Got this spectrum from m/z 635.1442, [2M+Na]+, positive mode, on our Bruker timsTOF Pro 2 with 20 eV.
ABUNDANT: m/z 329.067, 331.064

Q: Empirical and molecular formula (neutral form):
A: C15H15ClN2O3
